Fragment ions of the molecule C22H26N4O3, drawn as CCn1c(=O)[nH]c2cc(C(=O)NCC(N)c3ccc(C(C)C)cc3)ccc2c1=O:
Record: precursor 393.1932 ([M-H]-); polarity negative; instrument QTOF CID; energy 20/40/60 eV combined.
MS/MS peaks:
173.0353, 6% <C9H5N2O2->
189.0653, 8% <C10H9N2O2->
216.0437, 5%
244.0726, 100% <C12H10N3O3->
393.1935, 92% <C22H25N4O3->
Collision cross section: 215.5
